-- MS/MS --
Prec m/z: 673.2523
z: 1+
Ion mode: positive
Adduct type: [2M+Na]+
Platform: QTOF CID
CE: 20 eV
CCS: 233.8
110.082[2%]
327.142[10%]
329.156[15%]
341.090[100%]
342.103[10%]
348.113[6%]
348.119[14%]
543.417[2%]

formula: C19H19NO4
precursor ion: C38H38N2NaO8+
